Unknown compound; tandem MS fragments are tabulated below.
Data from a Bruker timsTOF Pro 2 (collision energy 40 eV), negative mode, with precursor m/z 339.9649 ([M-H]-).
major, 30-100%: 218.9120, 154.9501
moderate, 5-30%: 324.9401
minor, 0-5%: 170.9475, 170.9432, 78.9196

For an [M-H]- ion, the uncharged species has mass 339.9649 + 1.0073 = 340.9722 Da.
The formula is C13H12BrNO3S (+0.1 ppm, RDBE 8).
The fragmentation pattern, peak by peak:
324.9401 C12H8BrNO3S-, loss of a methyl radical (CH3)
218.9120 C6H4BrO2S-, loss of C7H7NO
154.9501 C6H4Br-, loss of C7H7NO3S
78.9196 Br-, loss of C13H11NO3S; bromide
Structural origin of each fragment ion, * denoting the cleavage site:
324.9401 *Oc1ccc(NS(=O)(=O)c2ccc(Br)cc2)cc1
218.9120 *S(=O)(=O)c1ccc(Br)cc1
154.9501 *c1ccc(Br)cc1
Confirmed: c1cc(NS(=O)(=O)c2ccc(Br)cc2)ccc1OC (C13H12BrNO3S).
